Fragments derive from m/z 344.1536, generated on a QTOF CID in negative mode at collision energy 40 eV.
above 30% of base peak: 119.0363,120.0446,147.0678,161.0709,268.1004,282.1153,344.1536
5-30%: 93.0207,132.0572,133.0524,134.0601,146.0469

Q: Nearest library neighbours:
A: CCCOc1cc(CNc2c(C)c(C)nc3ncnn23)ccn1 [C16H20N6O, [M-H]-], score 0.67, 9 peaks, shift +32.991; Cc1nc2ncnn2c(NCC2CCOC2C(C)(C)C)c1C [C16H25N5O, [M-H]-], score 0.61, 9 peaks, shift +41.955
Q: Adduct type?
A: [M-H]-
Q: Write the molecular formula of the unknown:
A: C17H20FN5O2
Q: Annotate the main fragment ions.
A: 282.1153 C15H13FN5-, 268.1004 C14H11FN5-, 147.0678 C7H7N4-, 146.0469 C6H4N5-, 134.0601 C8H8NO-
Q: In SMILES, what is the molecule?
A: Cc1nc2ncnn2c(NCc2ccc(COCCO)c(F)c2)c1C
Q: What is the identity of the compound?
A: 2-({4-[({5,6-dimethyl-[1,2,4]triazolo[1,5-a]pyrimidin-7-yl}amino)methyl]-2-fluorophenyl}methoxy)ethan-1-ol
